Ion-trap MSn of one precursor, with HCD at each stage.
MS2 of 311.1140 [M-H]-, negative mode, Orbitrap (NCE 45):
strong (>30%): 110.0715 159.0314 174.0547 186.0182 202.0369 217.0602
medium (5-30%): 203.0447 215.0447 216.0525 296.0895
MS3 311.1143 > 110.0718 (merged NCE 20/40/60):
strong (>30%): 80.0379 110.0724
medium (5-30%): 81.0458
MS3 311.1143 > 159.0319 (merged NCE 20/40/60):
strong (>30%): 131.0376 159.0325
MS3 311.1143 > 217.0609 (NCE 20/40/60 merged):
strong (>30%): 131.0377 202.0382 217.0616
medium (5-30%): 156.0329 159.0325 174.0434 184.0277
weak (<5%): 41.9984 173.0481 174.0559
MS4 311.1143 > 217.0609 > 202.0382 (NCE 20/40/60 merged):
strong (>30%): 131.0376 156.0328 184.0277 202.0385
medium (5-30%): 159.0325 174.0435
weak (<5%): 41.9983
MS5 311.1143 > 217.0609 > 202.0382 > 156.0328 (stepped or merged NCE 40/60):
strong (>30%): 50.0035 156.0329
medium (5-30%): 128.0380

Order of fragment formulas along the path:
C16H15N4O3- -(C11H7NO3)-> C5H8N3-
C16H15N4O3- -(C5H6N2)-> C11H9N2O3- -(CH3)-> C10H6N2O3- -(CH2O2)-> C9H4N2O-
Provide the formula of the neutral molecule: C16H16N4O3. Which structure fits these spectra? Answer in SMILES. COc1ccc2c(=O)c(C(=O)NCCc3cnc[nH]3)c[nH]c2c1.
